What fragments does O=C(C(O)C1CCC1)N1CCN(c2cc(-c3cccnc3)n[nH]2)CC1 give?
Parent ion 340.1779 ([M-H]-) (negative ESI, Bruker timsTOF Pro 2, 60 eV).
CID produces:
[141.046, 0.029]
[144.057, 0.117] [C8H6N3-]
[158.060, 0.544]
[159.068, 1.000] [C8H7N4-]
[169.052, 0.166] [C9H5N4-]
[171.068, 0.899] [C9H7N4-]
[183.069, 0.054] [C10H7N4-]
[184.076, 0.084]
[185.083, 0.536] [C10H9N4-]
[198.078, 0.027] [C10H8N5-]
[211.100, 0.030] [C12H11N4-]
[228.126, 0.176] [C12H14N5-]
Ion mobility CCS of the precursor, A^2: 191.3
